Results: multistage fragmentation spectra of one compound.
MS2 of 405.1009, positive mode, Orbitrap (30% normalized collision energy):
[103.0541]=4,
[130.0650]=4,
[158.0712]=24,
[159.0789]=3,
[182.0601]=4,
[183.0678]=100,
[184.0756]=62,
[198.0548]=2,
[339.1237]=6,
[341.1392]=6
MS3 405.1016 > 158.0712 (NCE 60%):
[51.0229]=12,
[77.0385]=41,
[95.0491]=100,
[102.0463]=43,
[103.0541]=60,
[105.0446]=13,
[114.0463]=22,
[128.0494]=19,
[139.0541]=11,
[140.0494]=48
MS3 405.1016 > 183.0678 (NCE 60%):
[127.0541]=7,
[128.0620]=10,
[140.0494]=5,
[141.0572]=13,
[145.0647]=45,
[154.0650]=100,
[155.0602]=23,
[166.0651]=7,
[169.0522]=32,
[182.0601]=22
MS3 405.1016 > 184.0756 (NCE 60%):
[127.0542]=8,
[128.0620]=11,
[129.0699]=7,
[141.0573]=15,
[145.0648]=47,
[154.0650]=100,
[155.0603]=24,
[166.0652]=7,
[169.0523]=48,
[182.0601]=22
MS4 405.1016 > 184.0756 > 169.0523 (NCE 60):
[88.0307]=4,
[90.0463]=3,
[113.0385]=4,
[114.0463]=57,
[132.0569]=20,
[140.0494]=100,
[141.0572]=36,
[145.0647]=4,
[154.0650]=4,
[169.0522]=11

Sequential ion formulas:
C21H17N4O3S+ -(C12H9NO3S)-> C9H8N3+
C21H17N4O3S+ -(C9H8N3O2S)-> C12H9NO+
C21H17N4O3S+ -(C9H7N3O2S)-> C12H10NO+ -(CH3)-> C11H7NO+
Q: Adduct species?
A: [M+H]+
Q: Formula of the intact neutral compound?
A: C21H16N4O3S
Q: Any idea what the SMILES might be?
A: CN1C(=O)c2cccc3c(S(=O)(=O)Nc4cc(-c5ccccc5)[nH]n4)ccc1c23
